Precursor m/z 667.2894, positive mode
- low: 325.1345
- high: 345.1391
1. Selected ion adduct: [2M+Na]+
2. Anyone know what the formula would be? C17H20F2N2O2
3. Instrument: Bruker timsTOF Pro 2
4. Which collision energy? 40 eV
5. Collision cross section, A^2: 257.6
